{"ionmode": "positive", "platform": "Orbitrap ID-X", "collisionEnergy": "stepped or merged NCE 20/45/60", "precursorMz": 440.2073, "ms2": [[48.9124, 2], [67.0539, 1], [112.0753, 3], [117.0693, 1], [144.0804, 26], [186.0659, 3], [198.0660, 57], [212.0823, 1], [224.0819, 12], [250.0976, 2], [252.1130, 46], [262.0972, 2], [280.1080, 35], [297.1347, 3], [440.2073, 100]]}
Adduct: [M+H]+
Formula: C26H25N5O2
Precursor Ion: C26H26N5O2+
Groups: amide, benzene ring, indole, piperidine, furan, pyrimidine
Smiles: O=C(NCCc1c[nH]c2ccccc12)C1CCN(c2ncnc3c2oc2ccccc23)CC1
